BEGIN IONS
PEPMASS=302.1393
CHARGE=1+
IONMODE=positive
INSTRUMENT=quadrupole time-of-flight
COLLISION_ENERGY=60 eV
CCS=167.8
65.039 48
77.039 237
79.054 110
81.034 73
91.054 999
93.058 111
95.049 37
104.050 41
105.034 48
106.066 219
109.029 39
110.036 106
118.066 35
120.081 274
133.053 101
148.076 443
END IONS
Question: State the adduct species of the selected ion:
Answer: [M+H]+
Question: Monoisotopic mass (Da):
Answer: 301.1314
Question: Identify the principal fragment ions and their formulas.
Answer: 148.076 C9H10NO+; 120.081 C8H10N+; 106.066 C7H8N+; 91.054 C7H7+; 77.039 C6H5+
Question: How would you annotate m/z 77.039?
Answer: C6H5+
Question: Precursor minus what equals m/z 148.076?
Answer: C8H10O3
Question: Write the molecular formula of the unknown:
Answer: C17H19NO4
Question: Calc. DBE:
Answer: 9
Question: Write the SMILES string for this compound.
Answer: CN(C(=O)COc1ccccc1OCCO)c1ccccc1
Question: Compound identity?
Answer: 2-[2-(2-hydroxyethoxy)phenoxy]-N-methyl-N-phenylacetamide
